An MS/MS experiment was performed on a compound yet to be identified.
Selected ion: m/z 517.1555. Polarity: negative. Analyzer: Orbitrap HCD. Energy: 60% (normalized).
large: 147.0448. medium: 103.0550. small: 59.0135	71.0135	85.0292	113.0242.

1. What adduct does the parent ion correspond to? [M+HCOO]-
2. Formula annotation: C21H28O12
3. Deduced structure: C(O)C1OC(OC2(CO)OC(CO)C(OC(=O)C=Cc3ccccc3)C2O)C(O)C(O)C1O
